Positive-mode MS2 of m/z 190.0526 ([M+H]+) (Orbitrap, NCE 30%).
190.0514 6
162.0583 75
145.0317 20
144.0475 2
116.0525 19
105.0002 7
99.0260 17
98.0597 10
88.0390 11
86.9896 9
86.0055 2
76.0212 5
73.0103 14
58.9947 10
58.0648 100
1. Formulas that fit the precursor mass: C8H4FN5 (+1.3 ppm), C4H9F2NO5 (+2.4 ppm), C7H11NO3S (-3.4 ppm); 4 CHNOPSFCl formulas within 5 ppm
2. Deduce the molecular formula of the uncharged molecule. C7H11NO3S
3. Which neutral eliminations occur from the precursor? CO (carbon monoxide) to 162.0583; CH3NO (formamide (or NH3 + CO)) to 145.0317
4. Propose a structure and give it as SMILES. CC1(C)SCC(C(=O)O)NC1=O
